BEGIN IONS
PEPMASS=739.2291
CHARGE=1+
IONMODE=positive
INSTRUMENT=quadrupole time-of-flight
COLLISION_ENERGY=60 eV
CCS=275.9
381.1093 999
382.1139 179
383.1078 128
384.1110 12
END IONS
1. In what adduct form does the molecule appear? [2M+Na]+
2. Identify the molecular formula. C18H19ClN4O2
